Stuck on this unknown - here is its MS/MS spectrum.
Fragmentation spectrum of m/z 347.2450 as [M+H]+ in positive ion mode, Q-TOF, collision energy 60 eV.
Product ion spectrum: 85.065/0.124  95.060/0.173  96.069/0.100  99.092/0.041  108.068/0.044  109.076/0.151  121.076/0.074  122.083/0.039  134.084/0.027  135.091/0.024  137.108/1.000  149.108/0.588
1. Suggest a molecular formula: C19H30N4O2
2. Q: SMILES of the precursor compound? Cc1nc2n(c1CN1CCN(C(=O)C3OCCC3C)CC1)CCCC2
